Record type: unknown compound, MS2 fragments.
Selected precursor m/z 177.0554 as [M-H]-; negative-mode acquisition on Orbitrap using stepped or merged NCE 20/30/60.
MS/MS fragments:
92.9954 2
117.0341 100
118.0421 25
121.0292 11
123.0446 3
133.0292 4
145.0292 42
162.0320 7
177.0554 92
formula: C10H10O3
smiles: c1cc(C=CC(=O)OC)ccc1O
name: Methyl 4-hydroxycinnamate
